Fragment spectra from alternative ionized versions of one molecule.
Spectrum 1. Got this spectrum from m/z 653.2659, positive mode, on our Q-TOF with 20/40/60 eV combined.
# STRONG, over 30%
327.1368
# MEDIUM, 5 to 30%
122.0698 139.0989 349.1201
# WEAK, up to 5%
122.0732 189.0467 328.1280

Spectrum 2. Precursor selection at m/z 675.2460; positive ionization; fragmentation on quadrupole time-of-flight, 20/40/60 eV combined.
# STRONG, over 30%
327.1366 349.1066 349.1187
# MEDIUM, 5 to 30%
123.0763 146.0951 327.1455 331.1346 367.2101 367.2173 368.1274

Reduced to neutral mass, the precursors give 326.1293 from 653.2659 as [2M+H]+, 326.1284 from 675.2460 as [2M+Na]+.
1. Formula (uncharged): C16H15FN6O
2. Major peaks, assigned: from the [2M+H]+ precursor, 327.1368 C16H16FN6O+; 122.0698 C6H8N3+
3. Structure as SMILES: O=C(NCc1nnc2n1CCC2)c1cc(-c2ccc(F)cc2)[nH]n1
